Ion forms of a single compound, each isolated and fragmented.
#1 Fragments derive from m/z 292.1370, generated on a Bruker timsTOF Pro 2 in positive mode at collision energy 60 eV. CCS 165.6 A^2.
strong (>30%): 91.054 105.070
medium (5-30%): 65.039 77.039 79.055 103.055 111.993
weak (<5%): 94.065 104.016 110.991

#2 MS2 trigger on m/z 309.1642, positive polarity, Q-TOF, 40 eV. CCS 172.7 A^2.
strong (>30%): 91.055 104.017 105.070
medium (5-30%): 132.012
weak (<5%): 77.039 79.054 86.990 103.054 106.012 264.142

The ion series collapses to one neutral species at 308.1563 from 292.1370 as [M+H-NH3]+; 308.1569 from 309.1642 as [M+H]+.
formula	C16H24N2O2S
fragments	from the [M+H-NH3]+ precursor, 105.070 C8H9+, 103.055 C8H7+, 91.054 C7H7+, 79.055 C6H7+, 77.039 C6H5+
smiles	CC(C)(C)C(Cc1ccccc1)NC(=O)CSCC(N)=O
